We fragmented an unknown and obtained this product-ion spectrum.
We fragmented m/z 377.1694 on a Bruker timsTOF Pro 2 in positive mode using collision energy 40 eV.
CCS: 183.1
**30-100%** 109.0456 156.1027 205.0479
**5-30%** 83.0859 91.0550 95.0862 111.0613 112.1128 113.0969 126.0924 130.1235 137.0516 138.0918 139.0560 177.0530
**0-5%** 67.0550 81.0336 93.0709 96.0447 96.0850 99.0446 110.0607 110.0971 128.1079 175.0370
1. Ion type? [M+H]+
2. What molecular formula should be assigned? C17H23F3N2O4
3. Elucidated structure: COc1cccc(OC(F)(F)F)c1CNC(=O)N1CC(C)C(C)(CO)C1
4. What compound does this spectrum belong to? 3-(hydroxymethyl)-N-{[2-methoxy-6-(trifluoromethoxy)phenyl]methyl}-3,4-dimethylpyrrolidine-1-carboxamide
